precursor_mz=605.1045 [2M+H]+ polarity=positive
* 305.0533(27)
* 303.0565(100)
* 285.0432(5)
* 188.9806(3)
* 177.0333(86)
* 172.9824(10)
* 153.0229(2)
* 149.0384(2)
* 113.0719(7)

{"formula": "C12H15ClN2O3S", "smiles": "Cc1cccc(Cl)c1S(=O)(=O)NC1CCCNC1=O", "name": "2-chloro-6-methyl-N-[(3S)-2-oxopiperidin-3-yl]benzene-1-sulfonamide", "instrument": "Bruker timsTOF Pro 2", "collision_energy": "40 eV", "ccs": "224.3"}
